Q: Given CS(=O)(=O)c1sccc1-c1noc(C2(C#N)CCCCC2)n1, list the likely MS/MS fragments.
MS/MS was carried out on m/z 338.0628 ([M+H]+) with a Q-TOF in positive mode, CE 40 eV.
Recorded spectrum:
Mass: 77.039; 79.055; 81.070; 84.998; 91.055; 93.058; 108.081; 112.010; 112.022; 140.004
intensity: 4; 20; 100; 13; 7; 2; 18; 11; 3; 63
ann: C6H5+; C6H7+; C6H9+; -; C7H7+; C6H7N+; C7H10N+; -; -; -
Collision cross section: 173.7
